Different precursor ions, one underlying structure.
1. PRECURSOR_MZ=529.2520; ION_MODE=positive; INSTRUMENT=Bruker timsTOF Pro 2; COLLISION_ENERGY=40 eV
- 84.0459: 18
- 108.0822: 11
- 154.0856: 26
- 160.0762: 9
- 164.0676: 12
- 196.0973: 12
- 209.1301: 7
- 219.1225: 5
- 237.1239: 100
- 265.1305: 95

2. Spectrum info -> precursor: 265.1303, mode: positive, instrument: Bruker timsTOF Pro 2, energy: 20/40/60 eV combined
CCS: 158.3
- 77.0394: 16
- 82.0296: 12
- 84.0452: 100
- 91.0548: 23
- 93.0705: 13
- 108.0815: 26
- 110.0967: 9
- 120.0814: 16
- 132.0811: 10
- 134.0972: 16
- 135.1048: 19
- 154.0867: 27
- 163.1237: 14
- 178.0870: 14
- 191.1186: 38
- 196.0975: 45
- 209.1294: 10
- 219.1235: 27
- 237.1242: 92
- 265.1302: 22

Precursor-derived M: 264.1224 from 529.2520 as [2M+H]+, 264.1230 from 265.1303 as [M+H]+.
FORMULA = C12H16N4O3
FRAGMENTS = from the [2M+H]+ precursor, 265.1305 C12H17N4O3+, 154.0856 C8H12NO2+, 108.0822 C7H10N+, 84.0459 C4H6NO+
SMILES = Cn1cc(C(=O)N2CCC3(C(=O)O)CCCC23)nn1
